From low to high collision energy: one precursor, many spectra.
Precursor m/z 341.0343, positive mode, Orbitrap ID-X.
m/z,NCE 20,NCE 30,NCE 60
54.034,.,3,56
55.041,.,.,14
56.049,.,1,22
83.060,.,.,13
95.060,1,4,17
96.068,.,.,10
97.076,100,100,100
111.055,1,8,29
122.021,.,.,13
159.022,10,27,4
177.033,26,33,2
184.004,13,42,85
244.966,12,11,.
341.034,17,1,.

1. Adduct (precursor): [M+H]+
2. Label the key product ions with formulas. 244.966 C5H4F3N2O2S2+, 159.022 C5H7N2O2S+, 97.076 C5H9N2+, 95.060 C5H7N2+, 83.060 C4H7N2+
3. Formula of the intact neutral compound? C10H11F3N4O2S2
4. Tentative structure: Cc1cnn(C)c1S(=O)(=O)NCc1nc(C(F)(F)F)cs1
